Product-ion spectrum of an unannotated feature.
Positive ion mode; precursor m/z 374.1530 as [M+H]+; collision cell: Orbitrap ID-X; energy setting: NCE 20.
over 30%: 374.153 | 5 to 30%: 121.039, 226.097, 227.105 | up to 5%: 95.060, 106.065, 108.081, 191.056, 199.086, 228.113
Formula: C19H23N3O3S
Smiles: O=C(Nc1cccnc1)Nc1cccc(CS(=O)(=O)C2CCCCC2)c1
